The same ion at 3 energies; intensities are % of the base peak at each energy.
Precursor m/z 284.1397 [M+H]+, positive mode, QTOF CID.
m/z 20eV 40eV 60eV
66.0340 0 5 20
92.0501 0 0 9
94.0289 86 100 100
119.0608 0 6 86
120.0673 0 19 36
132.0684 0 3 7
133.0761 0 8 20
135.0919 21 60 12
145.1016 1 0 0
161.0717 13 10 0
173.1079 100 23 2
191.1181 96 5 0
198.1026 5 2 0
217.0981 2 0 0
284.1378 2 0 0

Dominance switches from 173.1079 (C11H13N2+) to 94.0289 (C5H4NO+) across the collision energy range.
1. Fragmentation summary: 191.1181 C11H15N2O+; 173.1079 C11H13N2+; 161.0717 C9H9N2O+; 135.0919 C8H11N2+; 133.0761 C8H9N2+; 119.0608 C7H7N2+; 94.0289 C5H4NO+; 66.0340 C4H4N+
2. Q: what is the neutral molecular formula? C16H17N3O2
3. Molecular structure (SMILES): CC1CN(C(=O)c2ccc[nH]2)c2ccccc2N(C)C1=O
4. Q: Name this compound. 1,3-dimethyl-5-(1H-pyrrole-2-carbonyl)-2,3,4,5-tetrahydro-1H-1,5-benzodiazepin-2-one
